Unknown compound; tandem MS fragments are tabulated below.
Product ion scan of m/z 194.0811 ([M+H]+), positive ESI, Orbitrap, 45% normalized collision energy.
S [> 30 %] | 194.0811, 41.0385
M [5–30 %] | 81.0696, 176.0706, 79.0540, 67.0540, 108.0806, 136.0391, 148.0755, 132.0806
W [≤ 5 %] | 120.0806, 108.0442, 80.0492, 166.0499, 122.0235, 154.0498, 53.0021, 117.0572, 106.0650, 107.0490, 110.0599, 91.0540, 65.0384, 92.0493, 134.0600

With [M+H]+ as the ion type, we get M = 194.0811 - 1.0073 = 193.0738.
There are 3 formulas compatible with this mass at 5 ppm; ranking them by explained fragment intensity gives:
C10H11NO3 -0.4 ppm, 100%
C8H13F2NS +0.8 ppm, 63%
C5H12ClN5O +4.1 ppm, 34%
m/z 176.0706 -> C10H10NO2+ (from C10H11NO3); no match within C8H13F2NS.
Top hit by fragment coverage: C10H11NO3 [-0.4 ppm, RDBE 6]
Main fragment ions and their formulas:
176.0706 C10H10NO2+, loss of water (H2O)
148.0755 C9H10NO+, loss of formic acid (or H2O + CO) (CH2O2)
136.0391 C7H6NO2+, loss of C3H6O
108.0806 C7H10N+, loss of C3H2O3
41.0385 C3H5+, loss of C7H7NO3
ID: Cc1cc(=O)c(C(=O)O)cn1C1CC1  FORMULA: C10H11NO3
Some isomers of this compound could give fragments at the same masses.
